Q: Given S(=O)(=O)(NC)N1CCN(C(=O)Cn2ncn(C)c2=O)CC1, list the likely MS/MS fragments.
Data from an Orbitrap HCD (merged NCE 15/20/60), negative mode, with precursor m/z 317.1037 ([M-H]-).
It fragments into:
tall [>30%]: m/z 168.077 [C7H10N3O2-], 261.066
medium [5-30%]: m/z 41.998 [CNO-], 44.998, 63.962 [O2S-], 93.996 [CH4NO2S-], 99.019, 178.065 [C5H12N3O2S-], 317.104 [C10H17N6O4S-]
short [<5%]: m/z 64.970 [HO2S-], 109.007, 109.991, 167.069, 180.973
